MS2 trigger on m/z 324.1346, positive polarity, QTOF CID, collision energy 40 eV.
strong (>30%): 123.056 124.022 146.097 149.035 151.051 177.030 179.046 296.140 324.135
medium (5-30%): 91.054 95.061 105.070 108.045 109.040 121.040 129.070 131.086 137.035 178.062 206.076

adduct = [M+H]+
neutral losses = CO (carbon monoxide) to 296.140
diagnostic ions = 91.054 = benzyl/tropylium
formula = C18H17N3O3
smiles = O=C1COc2ncc(C(=O)N3CCC(c4ccccc4)C3)cc2N1
